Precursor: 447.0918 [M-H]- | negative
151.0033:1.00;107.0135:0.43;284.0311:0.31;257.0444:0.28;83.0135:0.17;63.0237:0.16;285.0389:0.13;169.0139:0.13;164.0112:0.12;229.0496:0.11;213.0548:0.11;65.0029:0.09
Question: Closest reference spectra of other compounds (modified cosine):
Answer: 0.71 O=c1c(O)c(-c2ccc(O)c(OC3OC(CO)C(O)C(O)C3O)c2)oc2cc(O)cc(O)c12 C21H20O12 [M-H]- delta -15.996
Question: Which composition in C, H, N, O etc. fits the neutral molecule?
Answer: C21H20O11
Question: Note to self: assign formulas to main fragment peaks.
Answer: 284.0311 C15H8O6-; 257.0444 C14H9O5-; 151.0033 C7H3O4-; 107.0135 C6H3O2-; 83.0135 C4H3O2-
Question: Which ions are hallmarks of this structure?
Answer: 151.0033 = flavonoid A-ring RDA ion (1,3A-)
Question: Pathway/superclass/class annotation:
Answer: Shikimates and Phenylpropanoids > Flavonoids
Question: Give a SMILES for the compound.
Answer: O=c1c(O)c(-c2ccc(O)cc2)oc2cc(OC3OC(CO)C(O)C(O)C3O)cc(O)c12
Question: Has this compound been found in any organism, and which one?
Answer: Sedum sarmentosum, Maclura pomifera and others
Question: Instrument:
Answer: Orbitrap ID-X
Question: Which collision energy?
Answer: 60% (normalized)
